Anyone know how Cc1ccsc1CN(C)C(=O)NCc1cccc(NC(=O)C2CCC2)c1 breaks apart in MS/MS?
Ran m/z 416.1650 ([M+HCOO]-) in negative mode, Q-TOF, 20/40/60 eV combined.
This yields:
**HIGH** 370.159 [C20H24N3O2S-]
**MID** 140.054 [C7H10NS-] 229.098 [C13H13N2O2-] 260.140 [C14H18N3O2-]
**LOW** 121.077 [C7H9N2-] 147.057 [C8H7N2O-] 175.088 [C10H11N2O-] 201.067 [C11H9N2O2-] 201.103 [C12H13N2O-] 203.119 [C12H15N2O-]
